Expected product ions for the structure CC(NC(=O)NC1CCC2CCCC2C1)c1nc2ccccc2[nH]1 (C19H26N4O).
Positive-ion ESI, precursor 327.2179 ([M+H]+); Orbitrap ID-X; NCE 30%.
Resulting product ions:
145.0756 100
162.1021 57
188.0815 62
